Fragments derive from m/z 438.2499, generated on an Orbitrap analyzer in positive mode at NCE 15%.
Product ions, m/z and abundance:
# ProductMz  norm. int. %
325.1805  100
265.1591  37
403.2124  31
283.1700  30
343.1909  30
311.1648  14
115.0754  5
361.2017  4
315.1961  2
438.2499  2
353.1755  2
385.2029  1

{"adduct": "[M+NH4]+", "formula": "C23H32O7", "smiles": "C1(O)c2cc(C(C)C)cc(O)c2C2(C)C(O)CCC(C)(C(=O)OC)C2C1OC(C)=O", "name": "Methyl 6-(acetyloxy)-1,7,11-trihydroxyabieta-8(14),9(11),12-trien-18-oate"}
